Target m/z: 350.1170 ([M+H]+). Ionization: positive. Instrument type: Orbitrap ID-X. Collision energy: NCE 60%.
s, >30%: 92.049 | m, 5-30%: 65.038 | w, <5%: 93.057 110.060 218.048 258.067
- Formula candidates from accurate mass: C19H16ClN5 (+0.9 ppm), C16H16F5NO2 (-1.1 ppm), C13H23ClF3NO2S (+2.0 ppm); 46 CHNOPSFCl formulas within 5 ppm
- Best-fit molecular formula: C19H16ClN5
- Annotated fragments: 258.067 C13H11ClN4+; 92.049 C6H6N+
- Functional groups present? benzene ring, pyridine, pyrazole, pyrimidine, aryl chloride
- Please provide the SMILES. Cc1cc(NCc2cccnc2)n2ncc(-c3ccc(Cl)cc3)c2n1
